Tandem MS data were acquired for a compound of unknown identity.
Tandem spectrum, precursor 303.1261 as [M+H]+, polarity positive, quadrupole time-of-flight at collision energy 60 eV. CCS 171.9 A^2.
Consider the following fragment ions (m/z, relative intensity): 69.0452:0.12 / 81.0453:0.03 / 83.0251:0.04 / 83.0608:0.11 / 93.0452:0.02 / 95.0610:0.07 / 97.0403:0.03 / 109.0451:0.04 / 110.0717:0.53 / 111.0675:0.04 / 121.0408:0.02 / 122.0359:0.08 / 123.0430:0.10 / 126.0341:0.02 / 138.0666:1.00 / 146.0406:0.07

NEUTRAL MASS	302.1179
PRECURSOR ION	C15H16FN4O2+
FRAGMENTS	146.0406 C9H5FN+; 138.0666 C6H8N3O+; 110.0717 C5H8N3+; 109.0451 C7H6F+; 83.0608 C4H7N2+; 69.0452 C3H5N2+
DIAGNOSTIC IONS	109.0451 = fluorobenzyl
FORMULA	C15H15FN4O2
RDBE	10
GROUPS	amide; benzene ring; pyrazole; aryl fluoride
SMILES	Cc1cc(NC(=O)C(=O)N2CCc3cccc(F)c32)nn1C
NAME	N-(1,5-dimethyl-1H-pyrazol-3-yl)-2-(7-fluoro-2,3-dihydro-1H-indol-1-yl)-2-oxoacetamide
